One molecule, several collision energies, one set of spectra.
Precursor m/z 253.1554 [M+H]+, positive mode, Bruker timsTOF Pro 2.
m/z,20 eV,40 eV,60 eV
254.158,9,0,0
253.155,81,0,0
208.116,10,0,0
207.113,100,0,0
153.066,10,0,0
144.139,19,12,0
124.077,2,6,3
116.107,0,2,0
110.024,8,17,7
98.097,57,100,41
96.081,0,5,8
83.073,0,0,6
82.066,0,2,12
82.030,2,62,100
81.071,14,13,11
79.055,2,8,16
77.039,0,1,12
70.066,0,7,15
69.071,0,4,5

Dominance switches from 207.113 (C11H15N2O2+) to 82.030 (C4H4NO+) across the collision energy range.
Which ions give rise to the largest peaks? 207.113 C11H15N2O2+, 153.066 C7H9N2O2+, 144.139 C8H18NO+, 110.024 C5H4NO2+, 98.097 C6H12N+, 82.066 C5H8N+, 82.030 C4H4NO+, 81.071 C6H9+. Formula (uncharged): C13H20N2O3. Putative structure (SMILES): CCOCC1CCCN(C(=O)Cc2ccon2)C1.
